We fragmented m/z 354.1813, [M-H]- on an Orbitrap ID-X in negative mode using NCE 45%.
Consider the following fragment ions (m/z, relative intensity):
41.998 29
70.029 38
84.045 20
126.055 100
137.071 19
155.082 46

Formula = C20H25N3O3
Smiles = CC1(C(=O)NC2CC(=O)N(C3CC3c3ccccc3)C2)CCC(=O)NC1
